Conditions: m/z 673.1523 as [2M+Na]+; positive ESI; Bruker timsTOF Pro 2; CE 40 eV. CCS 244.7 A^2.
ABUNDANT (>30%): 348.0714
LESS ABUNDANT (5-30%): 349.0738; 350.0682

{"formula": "C15H19NO3S2"}
